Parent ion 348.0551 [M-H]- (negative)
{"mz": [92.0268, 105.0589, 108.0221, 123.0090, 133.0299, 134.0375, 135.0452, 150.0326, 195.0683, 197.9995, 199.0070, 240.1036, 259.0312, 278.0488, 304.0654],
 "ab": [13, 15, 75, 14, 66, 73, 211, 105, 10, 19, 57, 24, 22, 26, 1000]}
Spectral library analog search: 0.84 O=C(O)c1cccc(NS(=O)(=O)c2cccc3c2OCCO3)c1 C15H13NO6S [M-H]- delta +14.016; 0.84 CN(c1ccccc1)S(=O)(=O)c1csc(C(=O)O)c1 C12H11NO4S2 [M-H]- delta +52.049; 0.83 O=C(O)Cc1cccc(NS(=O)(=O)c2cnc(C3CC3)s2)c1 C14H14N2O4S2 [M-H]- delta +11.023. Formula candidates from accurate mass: C16H15NO6S (+1.1 ppm), C9H12F5N5O2S (-2.3 ppm), C14H12FN5O3S (-6.1 ppm), C12H16F5NOS2 (+8.7 ppm); 103 CHNOPSFCl formulas within 10 ppm. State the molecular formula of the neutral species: C16H15NO6S. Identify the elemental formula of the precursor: C16H14NO6S-. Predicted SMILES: O=C(O)Cc1cccc(NS(=O)(=O)c2cccc3c2OCCO3)c1. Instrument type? Bruker timsTOF Pro 2. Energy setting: 20/40/60 eV combined. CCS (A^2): 171.1.
